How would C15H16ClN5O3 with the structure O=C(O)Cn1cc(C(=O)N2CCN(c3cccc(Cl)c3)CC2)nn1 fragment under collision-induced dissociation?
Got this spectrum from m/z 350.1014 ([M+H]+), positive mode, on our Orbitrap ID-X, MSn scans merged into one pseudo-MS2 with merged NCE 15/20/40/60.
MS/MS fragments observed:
strong (>30%): 56.0495 82.0287 128.0339 195.0684 197.0839
medium (5-30%): 53.0022 55.0179 154.0418
